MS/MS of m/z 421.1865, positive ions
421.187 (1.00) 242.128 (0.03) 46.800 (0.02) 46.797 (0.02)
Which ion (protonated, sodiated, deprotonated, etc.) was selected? [M+H]+. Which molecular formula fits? C23H24N4O4. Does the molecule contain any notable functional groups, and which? amide; benzene ring; morpholine; pyrazole. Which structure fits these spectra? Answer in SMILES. O=C(Cn1cc(-c2ccccc2)c(N2CCOCC2)n1)Nc1ccc2c(c1)OCCO2. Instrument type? Orbitrap ID-X. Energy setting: NCE 15.
